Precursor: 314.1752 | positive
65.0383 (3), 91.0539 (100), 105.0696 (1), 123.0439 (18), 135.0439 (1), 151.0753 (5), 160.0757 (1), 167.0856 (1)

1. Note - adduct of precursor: [M+H]+
2. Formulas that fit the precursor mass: C19H23NO3 (+0.4 ppm), C11H25ClFN5O2 (-0.5 ppm), C17H25F2NS (+1.1 ppm), C13H29Cl2N3O (-2.7 ppm), C16H24FNO4 (-3.2 ppm); 14 CHNOPSFCl formulas within 5 ppm
3. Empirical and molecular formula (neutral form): C19H23NO3
4. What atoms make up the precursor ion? C19H24NO3+
5. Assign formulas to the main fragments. 151.0753 C9H11O2+; 91.0539 C7H7+
6. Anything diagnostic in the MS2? 91.0539 = benzyl/tropylium
7. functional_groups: amide; benzene ring
8. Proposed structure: CCOc1ccc(CC(=O)NCc2ccccc2)cc1OCC
9. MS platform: Orbitrap ID-X
10. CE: 60% (normalized)
